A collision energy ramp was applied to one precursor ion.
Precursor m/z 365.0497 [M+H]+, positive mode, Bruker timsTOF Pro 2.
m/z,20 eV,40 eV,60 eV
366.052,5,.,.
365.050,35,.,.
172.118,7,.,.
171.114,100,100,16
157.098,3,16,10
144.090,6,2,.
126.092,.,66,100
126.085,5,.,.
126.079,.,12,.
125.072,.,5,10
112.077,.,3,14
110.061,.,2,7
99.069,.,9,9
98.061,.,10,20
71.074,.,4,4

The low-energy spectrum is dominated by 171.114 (C8H15N2O2+), the high-energy spectrum by 126.092 (C7H12NO+).
Question: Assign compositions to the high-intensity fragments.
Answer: 171.114 C8H15N2O2+; 157.098 C7H13N2O2+; 126.092 C7H12NO+; 126.079 C6H10N2O+; 112.077 C6H10NO+; 98.061 C5H8NO+
Question: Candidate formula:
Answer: C14H18Cl2N2O3S
Question: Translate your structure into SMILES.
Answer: NC(=O)C1(O)CCN(CCS(=O)c2cc(Cl)ccc2Cl)CC1
